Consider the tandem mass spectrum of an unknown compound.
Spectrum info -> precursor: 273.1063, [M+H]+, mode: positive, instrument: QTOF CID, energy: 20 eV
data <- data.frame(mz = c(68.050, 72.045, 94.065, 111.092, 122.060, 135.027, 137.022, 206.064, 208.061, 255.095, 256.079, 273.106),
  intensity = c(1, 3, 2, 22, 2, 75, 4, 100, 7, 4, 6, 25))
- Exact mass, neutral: 272.0983
- Looking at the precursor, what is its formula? C15H17N2OS+
- Note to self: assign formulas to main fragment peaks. 206.064 C11H12NOS+; 135.027 C8H7S+; 111.092 C6H11N2+
- Empirical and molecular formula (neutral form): C15H16N2OS
- Groups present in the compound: amide; thioether; benzene ring
- SMILES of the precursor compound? O=C(NCCn1cccc1)C1CSc2ccccc21
